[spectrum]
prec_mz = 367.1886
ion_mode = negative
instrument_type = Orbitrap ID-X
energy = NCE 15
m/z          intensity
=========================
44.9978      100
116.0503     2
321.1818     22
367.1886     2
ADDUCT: [M+HCOO]-
NEUTRAL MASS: 322.1893
CANDIDATE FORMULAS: C16H31ClO4 (-2.1 ppm), C17H26N2O4 (+3.5 ppm), C15H23FN6O (-4.2 ppm); 13 CHNOPSFCl formulas within 5 ppm
FORMULA: C17H26N2O4
FRAGMENTS: 321.1818 C17H25N2O4-
SMILES: COCC(O)CN(CCO)CC(O)Cn1ccc2ccccc21
NAME: 1-[(2-HYDROXY-3-METHOXYPROPYL)(2-HYDROXYETHYL)AMINO]-3-(1H-INDOL-1-YL)PROPAN-2-OL
